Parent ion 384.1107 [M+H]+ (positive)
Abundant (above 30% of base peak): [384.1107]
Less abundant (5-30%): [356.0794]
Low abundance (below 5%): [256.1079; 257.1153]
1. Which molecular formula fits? C20H18ClN3O3
2. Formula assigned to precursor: C20H19ClN3O3+
3. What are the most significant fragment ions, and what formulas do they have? 356.0794 C18H15ClN3O3+, 256.1079 C14H14N3O2+
4. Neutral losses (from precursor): C2H4 (ethylene) to 356.0794
5. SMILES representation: C(C)Oc1ccc(-c2cccc(NC(=O)COc3ccc(Cl)cc3)c2)nn1
6. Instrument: Orbitrap ID-X
7. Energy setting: 20% (normalized)
